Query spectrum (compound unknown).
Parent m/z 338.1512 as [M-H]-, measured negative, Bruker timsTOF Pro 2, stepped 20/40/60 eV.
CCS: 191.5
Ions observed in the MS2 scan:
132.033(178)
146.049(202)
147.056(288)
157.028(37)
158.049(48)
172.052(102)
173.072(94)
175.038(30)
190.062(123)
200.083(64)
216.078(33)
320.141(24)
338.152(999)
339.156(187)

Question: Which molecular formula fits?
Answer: C19H21N3O3
Question: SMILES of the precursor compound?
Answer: CC(NC(=O)c1ccc2[nH]c(=O)n(C)c2c1)C(O)Cc1ccccc1
